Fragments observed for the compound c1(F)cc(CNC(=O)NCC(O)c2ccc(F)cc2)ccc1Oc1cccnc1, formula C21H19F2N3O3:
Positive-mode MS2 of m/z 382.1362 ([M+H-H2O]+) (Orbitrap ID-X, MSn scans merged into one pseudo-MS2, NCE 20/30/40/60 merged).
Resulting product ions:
strong (>30%): 79.0415 [C5H5N+] 138.0711 [C8H9FN+] 245.0720 [C13H10FN2O2+] 202.0661 [C12H9FNO+] 91.0541 [C7H7+] 78.0337 [C5H4N+] 118.0650 [C8H8N+]
medium (5-30%): 51.0229 121.0447 [C8H6F+] 75.0228 [C6H3+] 109.0447 [C7H6F+] 198.0912
